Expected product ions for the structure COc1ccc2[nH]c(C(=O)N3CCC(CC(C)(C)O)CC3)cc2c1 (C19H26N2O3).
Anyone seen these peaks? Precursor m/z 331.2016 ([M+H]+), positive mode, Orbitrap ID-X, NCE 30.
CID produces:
strong (>30%): 140.143 [C9H18N+] 158.154 [C9H20NO+] 166.122 [C10H16NO+] 174.055 [C10H8NO2+]
medium (5-30%): 84.081 [C5H10N+] 122.096 [C8H12N+] 123.080 [C8H11O+] 123.117 [C9H15+] 128.070 138.091 [C8H12NO+] 184.133 [C10H18NO2+] 313.191 [C19H25N2O2+]
weak (<5%): 81.070 [C6H9+] 82.065 [C5H8N+] 124.112 [C8H14N+] 160.075
